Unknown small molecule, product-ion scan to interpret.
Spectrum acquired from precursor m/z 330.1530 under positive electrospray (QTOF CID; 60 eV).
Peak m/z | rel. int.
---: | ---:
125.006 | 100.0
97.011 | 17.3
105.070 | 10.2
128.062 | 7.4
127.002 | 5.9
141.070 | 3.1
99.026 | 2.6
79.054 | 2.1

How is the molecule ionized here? [M+H]+. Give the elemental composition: C19H23NO2S. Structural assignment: Cc1ccc(C(=O)NCC2(c3ccccc3C)CCOCC2)s1.
